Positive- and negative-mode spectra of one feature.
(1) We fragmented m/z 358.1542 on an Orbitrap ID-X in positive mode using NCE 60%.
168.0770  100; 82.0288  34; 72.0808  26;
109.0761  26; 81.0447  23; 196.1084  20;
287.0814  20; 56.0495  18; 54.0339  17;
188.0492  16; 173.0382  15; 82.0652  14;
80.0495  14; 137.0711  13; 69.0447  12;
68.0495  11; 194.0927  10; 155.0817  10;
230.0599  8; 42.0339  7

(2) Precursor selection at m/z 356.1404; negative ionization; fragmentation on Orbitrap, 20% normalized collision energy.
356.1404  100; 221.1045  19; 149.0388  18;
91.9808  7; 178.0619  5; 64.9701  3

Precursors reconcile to 357.1469 from 358.1542 as [M+H]+, 357.1477 from 356.1404 as [M-H]-.
formula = C14H23N5O4S
fragments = from the [M-H]- precursor, 221.1045 C10H13N4O2-; 178.0619 C8H8N3O2-; 149.0388 C4H9N2O2S-; 91.9808 CH2NO2S-
smiles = n1(C)c(=O)cc(N2CCC(NS(=O)(=O)N3CCCC3)C2)n(C)c1=O
